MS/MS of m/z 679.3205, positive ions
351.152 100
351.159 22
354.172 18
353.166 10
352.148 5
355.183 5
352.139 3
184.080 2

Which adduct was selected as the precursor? [2M+Na]+
MolecularFormula: C16H20N6O2
Calculated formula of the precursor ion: C32H40N12NaO4+
Instrument: Bruker timsTOF Pro 2
Collision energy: 20 eV
Collision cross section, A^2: 252.8
